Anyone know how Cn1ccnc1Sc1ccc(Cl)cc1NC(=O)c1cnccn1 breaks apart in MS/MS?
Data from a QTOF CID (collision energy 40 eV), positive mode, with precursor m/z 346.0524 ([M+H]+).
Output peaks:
```text
71.991, int 21
79.030, int 36
83.061, int 6
107.025, int 7
113.017, int 93
157.982, int 4
183.963, int 9
232.028, int 10
236.005, int 13
260.005, int 6
264.001, int 12
266.016, int 100
287.016, int 6
293.073, int 5
296.071, int 54
328.042, int 21
```
